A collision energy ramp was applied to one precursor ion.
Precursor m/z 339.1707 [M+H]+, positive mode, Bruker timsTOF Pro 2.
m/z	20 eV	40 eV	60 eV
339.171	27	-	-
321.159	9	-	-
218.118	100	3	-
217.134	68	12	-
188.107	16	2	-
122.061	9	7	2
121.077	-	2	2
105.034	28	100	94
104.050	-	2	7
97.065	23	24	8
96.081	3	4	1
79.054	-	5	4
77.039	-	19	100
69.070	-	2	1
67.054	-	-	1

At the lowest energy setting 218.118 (C13H16NO2+) is the base peak; at the highest, 77.039 (C6H5+) is.
fragments	218.118 C13H16NO2+, 217.134 C13H17N2O+, 188.107 C12H14NO+, 105.034 C7H5O+, 97.065 C6H9O+, 77.039 C6H5+
formula	C20H22N2O3
smiles	O=C(NCC1(NC(=O)c2ccccc2)CCOCC1)c1ccccc1
